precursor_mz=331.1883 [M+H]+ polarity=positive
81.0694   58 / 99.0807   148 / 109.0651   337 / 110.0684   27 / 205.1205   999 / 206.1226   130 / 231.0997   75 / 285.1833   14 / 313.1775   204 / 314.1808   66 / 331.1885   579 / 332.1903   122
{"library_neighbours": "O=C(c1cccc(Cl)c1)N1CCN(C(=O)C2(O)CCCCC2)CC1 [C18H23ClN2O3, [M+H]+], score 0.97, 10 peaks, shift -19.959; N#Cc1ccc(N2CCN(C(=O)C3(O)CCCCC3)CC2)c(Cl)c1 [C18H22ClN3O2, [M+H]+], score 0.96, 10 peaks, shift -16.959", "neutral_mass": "330.1804", "candidate_formulas": "C16H22N6O2 (+1.8 ppm), C16H30N2OS2 (+3.2 ppm), C13H28F2N2O3S (+6.5 ppm); 38 CHNOPSFCl formulas within 10 ppm", "formula": "C16H22N6O2", "fragments": "313.1775 C16H21N6O+, 231.0997 C10H11N6O+, 205.1205 C9H13N6+, 109.0651 C7H9O+, 99.0807 C6H11O+, 81.0694 C6H9+", "smiles": "O=C(N1CCN(c2cncc3ncnn23)CC1)C1(O)CCCCC1", "instrument": "Bruker timsTOF Pro 2", "collision_energy": "20 eV", "ccs": "180.2"}
